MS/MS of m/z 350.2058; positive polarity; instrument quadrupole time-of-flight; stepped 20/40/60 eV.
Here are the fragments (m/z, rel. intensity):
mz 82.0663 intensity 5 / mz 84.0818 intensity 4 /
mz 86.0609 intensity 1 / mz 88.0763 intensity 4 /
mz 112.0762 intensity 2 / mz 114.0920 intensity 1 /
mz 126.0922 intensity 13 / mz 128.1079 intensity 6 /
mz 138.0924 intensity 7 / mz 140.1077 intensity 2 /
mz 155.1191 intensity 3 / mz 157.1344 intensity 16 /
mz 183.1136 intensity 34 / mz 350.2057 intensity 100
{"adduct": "[M+H]+", "formula": "C16H26F3N3O2", "smiles": "CN1CCOC2CCN(C(=O)NC(C3CCCC3)C(F)(F)F)CC21"}
